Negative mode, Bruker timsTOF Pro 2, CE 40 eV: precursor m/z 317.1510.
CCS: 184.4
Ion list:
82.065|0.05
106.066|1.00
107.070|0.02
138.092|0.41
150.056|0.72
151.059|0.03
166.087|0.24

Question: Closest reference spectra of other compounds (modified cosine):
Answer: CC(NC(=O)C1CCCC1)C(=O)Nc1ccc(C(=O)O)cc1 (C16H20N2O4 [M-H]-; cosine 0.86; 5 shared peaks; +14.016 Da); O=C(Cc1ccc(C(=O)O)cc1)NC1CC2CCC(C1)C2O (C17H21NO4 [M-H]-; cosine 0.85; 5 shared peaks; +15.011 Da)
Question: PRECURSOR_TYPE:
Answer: [M-H]-
Question: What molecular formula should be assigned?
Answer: C17H22N2O4
Question: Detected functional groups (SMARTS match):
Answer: carboxylic acid; amide; benzene ring
Question: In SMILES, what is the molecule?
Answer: Cc1ccc(C(=O)O)cc1NC(=O)CCC(=O)NC1CCCC1
Question: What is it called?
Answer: 3-[3-(cyclopentylcarbamoyl)propanamido]-4-methylbenzoic acid
